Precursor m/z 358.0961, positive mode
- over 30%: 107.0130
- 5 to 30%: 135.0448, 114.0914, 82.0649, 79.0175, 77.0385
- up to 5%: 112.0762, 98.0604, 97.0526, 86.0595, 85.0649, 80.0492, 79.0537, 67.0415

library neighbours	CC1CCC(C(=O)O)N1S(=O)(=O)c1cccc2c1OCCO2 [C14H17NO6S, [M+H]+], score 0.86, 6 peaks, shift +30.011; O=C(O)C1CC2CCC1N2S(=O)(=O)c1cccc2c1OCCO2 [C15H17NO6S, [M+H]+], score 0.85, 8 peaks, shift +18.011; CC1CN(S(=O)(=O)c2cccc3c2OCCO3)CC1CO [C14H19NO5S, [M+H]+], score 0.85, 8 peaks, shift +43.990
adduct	[M+H]+
formula	C15H19NO7S
fragments	135.0448 C8H7O2+, 114.0914 C6H12NO+, 107.0130 C6H3O2+, 82.0649 C5H8N+, 80.0492 C5H6N+, 79.0175 C5H3O+, 77.0385 C6H5+
smiles	COCC1(C(=O)O)CCCN1S(=O)(=O)c1cccc2c1OCCO2
name	1-(2,3-dihydro-1,4-benzodioxine-5-sulfonyl)-2-(methoxymethyl)pyrrolidine-2-carboxylic acid
instrument	Bruker timsTOF Pro 2
collision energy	60 eV
ccs	166.9
